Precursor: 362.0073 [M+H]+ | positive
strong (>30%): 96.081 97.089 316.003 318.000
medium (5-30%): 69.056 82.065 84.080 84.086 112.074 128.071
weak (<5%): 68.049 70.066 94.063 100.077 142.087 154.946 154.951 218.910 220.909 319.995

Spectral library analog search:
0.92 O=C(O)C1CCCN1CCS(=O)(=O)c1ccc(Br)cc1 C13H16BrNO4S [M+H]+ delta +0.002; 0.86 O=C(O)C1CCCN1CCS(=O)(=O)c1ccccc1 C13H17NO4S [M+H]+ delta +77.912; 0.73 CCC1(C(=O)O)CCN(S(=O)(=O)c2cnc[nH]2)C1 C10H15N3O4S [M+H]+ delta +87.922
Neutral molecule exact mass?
360.9983
So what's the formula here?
C13H16BrNO4S
Which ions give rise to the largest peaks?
316.003 C12H15BrNO2S+, 128.071 C6H10NO2+, 97.089 C6H11N+, 96.081 C6H10N+, 84.080 C5H10N+, 82.065 C5H8N+, 70.066 C4H8N+, 69.056 C4H7N+
Enter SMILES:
O=C(O)C1CCCN1CCS(=O)(=O)c1cccc(Br)c1
Name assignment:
1-[2-(3-bromobenzenesulfonyl)ethyl]pyrrolidine-2-carboxylic acid
Instrument:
Bruker timsTOF Pro 2
Energy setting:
40 eV
CCS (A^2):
172.3
